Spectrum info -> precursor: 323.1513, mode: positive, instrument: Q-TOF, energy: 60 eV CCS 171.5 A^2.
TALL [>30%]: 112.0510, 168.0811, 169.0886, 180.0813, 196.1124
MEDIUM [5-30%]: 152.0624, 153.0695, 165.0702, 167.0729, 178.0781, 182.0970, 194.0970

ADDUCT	[M+H]+
NEUTRAL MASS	322.1430
PRECURSOR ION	C18H19N4O2+
FRAGMENTS	180.0813 C13H10N+, 168.0811 C12H10N+, 112.0510 C4H6N3O+
FORMULA	C18H18N4O2
RDBE	12
GROUPS	amide, benzene ring
SMILES	CN(C(=O)Cn1ncn(C)c1=O)c1ccccc1-c1ccccc1
NAME	N-{[1,1'-biphenyl]-2-yl}-N-methyl-2-(4-methyl-5-oxo-4,5-dihydro-1H-1,2,4-triazol-1-yl)acetamide
